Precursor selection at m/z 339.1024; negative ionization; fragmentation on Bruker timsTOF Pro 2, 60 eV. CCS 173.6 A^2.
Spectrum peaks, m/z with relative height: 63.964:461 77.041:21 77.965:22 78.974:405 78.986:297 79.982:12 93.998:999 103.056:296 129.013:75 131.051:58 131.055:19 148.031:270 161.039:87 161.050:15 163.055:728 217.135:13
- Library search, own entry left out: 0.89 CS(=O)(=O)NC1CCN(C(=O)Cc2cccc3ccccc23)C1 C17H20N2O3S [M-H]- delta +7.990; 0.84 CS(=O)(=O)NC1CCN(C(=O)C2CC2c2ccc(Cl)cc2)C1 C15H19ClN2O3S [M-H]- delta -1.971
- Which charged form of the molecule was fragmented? [M-H]-
- Formulas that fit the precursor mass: C15H20N2O5S (+1.1 ppm), C16H13FN6O2 (+3.7 ppm), C15H21ClN4OS (-8.2 ppm), C11H21F5N2S2 (+9.0 ppm); 82 CHNOPSFCl formulas within 10 ppm
- Neutral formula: C15H20N2O5S
- Best-matching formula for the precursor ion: C15H19N2O5S-
- Interpreted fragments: 163.055 C5H11N2O2S-, 93.998 CH4NO2S-, 78.986 CH3O2S-, 78.974 HNO2S-, 63.964 O2S-
- Chemical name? 2-[3-(3-methanesulfonamidopyrrolidin-1-yl)-3-oxopropyl]benzoic acid
- Enter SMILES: O=S(C)(=O)NC1CCN(C(=O)CCc2ccccc2C(=O)O)C1
